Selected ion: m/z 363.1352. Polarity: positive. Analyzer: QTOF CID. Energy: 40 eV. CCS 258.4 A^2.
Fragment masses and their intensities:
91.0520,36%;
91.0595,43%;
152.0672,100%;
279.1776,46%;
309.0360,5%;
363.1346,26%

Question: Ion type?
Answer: [M+Na]+
Question: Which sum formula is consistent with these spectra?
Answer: C16H24N2O4S
Question: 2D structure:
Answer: COC(C)C(=O)NC1CCN(S(=O)(=O)Cc2ccccc2)CC1
